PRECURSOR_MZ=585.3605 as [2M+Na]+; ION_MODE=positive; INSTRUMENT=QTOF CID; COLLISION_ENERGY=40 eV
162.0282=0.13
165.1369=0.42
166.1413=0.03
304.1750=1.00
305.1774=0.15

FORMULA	C13H23N5O2
SMILES	Cc1noc(CNC(=O)N2CCC(NC(C)C)CC2)n1
NAME	N-[(3-methyl-1,2,4-oxadiazol-5-yl)methyl]-4-[(propan-2-yl)amino]piperidine-1-carboxamide
